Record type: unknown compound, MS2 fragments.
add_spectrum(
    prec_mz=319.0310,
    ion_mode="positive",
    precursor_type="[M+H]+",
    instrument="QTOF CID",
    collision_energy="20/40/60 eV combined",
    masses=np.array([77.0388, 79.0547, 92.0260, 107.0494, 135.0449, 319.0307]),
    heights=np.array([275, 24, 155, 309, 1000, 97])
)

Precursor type [M+H]+; M(neutral) = 319.0310 - 1.0073 = 318.0237 Da.
At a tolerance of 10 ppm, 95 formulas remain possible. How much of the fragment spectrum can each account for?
C12H6N4O7 +0.2 ppm, 100%
C12H14O6S2 +1.7 ppm, 100%
C15H11ClN2O2S +2.3 ppm, 100%
Fragment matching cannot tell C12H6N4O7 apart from C15H11ClN2O2S; the correct formula is C15H11ClN2O2S (+2.3 ppm, RDBE 11).
Fragment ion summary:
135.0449 C8H7O2+, loss of C7H5ClN2S; methylenedioxybenzyl or methoxybenzoyl
107.0494 C7H7O+, loss of C8H5ClN2OS
77.0388 C6H5+, loss of C9H7ClN2O2S; phenyl
Match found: C15H11ClN2O2S / COc1cccc(C(=O)Nc2nc3ccc(Cl)cc3s2)c1
